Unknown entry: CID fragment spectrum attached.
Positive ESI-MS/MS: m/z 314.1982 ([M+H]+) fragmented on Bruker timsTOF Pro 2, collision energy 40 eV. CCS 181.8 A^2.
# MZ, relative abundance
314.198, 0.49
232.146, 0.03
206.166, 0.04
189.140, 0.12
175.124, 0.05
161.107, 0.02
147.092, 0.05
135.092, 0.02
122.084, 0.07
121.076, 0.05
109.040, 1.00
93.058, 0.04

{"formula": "C17H23N5O", "smiles": "C1(CNC(=O)c2cnn(C)c2)CCN(c2ccnc(C)c2)CC1"}
